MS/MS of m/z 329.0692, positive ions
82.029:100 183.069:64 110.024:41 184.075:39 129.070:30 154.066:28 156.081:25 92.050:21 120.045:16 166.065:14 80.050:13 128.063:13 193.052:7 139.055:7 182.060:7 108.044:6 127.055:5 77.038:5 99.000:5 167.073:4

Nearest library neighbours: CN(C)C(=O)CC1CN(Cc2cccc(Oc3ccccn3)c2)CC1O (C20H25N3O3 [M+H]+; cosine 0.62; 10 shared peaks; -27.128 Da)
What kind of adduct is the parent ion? [M+H]+
Which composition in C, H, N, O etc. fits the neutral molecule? C17H13ClN2O3
Please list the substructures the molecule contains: amide, benzene ring, aryl chloride
Molecular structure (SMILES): Cc1cc(C(=O)Nc2ccccc2Oc2ccccc2Cl)on1
Instrument: Bruker timsTOF Pro 2
Collision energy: 60 eV
Collision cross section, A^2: 173.1
